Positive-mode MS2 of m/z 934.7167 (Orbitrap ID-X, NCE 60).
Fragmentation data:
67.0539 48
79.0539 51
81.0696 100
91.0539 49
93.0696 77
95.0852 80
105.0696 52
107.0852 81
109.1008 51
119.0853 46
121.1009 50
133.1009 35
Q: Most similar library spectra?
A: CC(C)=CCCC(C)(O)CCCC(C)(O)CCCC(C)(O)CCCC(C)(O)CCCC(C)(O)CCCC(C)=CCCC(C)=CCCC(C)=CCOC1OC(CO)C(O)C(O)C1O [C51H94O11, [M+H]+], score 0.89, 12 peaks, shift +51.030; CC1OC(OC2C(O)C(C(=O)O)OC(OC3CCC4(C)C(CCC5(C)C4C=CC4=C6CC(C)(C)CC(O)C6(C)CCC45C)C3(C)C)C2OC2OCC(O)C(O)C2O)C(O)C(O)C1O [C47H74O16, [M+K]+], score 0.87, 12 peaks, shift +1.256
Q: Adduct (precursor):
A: [M+NH4]+
Q: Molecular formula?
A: C51H96O13
Q: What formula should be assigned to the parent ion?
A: C51H100NO13+
Q: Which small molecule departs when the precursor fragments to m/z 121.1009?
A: C42H87NO13
Q: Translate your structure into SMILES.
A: CC(C)=CCCC(C)(O)CCCC(C)(O)CCCC(C)(O)CCCC(C)(O)CCCC(C)(O)CCCC(C)(O)C(O)CCC(C)=CCCC(C)=CCOC1OC(CO)C(O)C(O)C1O
